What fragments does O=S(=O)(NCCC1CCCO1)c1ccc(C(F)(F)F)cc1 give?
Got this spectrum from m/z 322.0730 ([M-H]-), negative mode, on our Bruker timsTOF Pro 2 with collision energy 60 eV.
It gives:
63.963|104 O2S-
64.971|70 HO2S-
145.027|1000 C7H4F3-
160.039|22
161.022|122
208.987|37
CCS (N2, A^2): 169.9
